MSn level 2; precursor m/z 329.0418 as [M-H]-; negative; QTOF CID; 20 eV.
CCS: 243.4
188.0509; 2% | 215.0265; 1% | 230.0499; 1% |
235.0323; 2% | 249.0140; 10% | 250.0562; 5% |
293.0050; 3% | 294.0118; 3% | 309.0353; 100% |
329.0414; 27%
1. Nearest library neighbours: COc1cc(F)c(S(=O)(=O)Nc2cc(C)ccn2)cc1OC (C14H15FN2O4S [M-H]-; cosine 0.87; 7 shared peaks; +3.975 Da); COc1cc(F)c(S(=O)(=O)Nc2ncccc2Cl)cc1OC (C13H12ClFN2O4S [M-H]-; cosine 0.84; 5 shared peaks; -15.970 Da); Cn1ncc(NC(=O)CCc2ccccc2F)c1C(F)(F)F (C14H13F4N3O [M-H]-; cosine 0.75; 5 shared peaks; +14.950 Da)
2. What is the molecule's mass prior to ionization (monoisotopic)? 330.0486
3. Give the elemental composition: C13H12F2N2O4S
4. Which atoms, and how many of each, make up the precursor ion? C13H11F2N2O4S-
5. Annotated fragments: 309.0353 C13H10FN2O4S-, 293.0050 C12H6FN2O4S-, 249.0140 C11H6FN2O2S-
6. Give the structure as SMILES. COc1cc(F)c(S(=O)(=O)Nc2ccc(F)cn2)cc1OC
7. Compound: 2-fluoro-N-(5-fluoropyridin-2-yl)-4,5-dimethoxybenzene-1-sulfonamide
